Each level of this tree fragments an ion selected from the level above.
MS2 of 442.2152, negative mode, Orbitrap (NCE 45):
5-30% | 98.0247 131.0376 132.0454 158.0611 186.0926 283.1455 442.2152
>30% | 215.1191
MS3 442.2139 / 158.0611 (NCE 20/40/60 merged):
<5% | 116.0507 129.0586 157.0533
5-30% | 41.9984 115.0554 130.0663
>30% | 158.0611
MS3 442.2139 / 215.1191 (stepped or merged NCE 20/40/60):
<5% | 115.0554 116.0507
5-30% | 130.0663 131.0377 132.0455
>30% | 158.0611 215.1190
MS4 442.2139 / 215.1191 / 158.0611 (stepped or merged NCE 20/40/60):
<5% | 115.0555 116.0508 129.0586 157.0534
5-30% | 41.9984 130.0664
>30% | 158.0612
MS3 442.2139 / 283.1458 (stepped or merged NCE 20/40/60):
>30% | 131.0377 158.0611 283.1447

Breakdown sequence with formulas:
C27H28N3O3-, minus C17H20N2O2 gives C10H8NO-
C27H28N3O3-, minus C14H13NO2 gives C13H15N2O-, minus C3H7N gives C10H8NO-
C27H28N3O3-, minus C10H9NO gives C17H19N2O2-
{"adduct": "[M-H]-", "formula": "C27H29N3O3", "smiles": "O=C1Nc2ccccc2C1C1CCN(C(=O)C2CC(=O)N(c3ccc4c(c3)CCC4)C2)CC1"}
